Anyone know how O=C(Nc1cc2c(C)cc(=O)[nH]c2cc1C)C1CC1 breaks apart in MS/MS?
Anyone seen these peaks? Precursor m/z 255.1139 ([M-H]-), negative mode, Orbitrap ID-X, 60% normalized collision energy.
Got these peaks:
187.0880	100
186.0802	47
237.1037	45
213.0672	21
41.9985	16
172.0645	11
196.0647	7
197.0721	6
236.0958	6
185.0724	5
211.0879	5
170.0616	5
221.0729	3
222.0801	3
55.0190	3
194.0858	3
